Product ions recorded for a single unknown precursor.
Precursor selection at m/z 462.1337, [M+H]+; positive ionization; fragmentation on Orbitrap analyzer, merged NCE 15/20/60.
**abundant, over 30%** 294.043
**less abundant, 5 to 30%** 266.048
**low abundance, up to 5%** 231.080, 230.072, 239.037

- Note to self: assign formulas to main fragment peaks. 294.043 C16H9ClN3O+, 266.048 C15H9ClN3+
- Which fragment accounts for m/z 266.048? C15H9ClN3+
- Molecular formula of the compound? C24H20ClN5O3
- Which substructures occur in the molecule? amide, methoxy, pyridine, aryl chloride
- Report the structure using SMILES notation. COc1ccc(CNC(=O)c2cc(-c3cncc(Cl)c3)cnc2-c2ccccn2)nc1OC
